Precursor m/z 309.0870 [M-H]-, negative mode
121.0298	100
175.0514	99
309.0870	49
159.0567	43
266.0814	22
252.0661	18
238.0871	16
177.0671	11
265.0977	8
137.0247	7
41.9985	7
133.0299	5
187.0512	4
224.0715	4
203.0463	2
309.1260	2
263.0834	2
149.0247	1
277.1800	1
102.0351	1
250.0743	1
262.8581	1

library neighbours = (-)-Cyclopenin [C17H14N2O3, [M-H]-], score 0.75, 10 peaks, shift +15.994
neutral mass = 310.0954
candidate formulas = C9H18N4O6S (-1.4 ppm), C7H16Cl2N10 (+2.0 ppm), C16H17F2O2P (+2.8 ppm), C17H14N2O4 (-3.5 ppm), C10H19N2O7P (+4.2 ppm); 29 CHNOPSFCl formulas within 5 ppm
formula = C17H14N2O4
precursor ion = C17H13N2O4-
diagnostic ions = 41.9985 = cyanate
np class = Alkaloids; Anthranilic acid alkaloids
name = (-)-Cyclopenol
smiles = CN1C(=O)c2ccccc2NC(=O)C12OC2c1cccc(O)c1
reported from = Penicillium sclerotiorum, Penicillium hirsutum, Penicillium fructigenum and 1 more
instrument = Orbitrap ID-X
collision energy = NCE 15
